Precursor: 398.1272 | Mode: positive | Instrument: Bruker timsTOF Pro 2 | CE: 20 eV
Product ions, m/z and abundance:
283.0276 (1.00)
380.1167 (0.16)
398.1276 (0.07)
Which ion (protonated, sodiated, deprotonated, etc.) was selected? [M+H]+. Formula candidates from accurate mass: C21H20ClN3O3 (+1.5 ppm), C11H26ClFN3O7P (+4.6 ppm), C10H24N9O2PS2 (-8.2 ppm), C16H16N9O2P (+8.7 ppm); 155 CHNOPSFCl formulas within 10 ppm. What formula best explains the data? C21H20ClN3O3. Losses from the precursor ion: H2O (water) to 380.1167. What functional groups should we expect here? amide; alcohol; benzene ring; piperidine; aryl chloride. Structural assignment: CC1(O)CCCN(C(=O)c2ccccc2-c2nc(-c3cccc(Cl)c3)no2)C1.
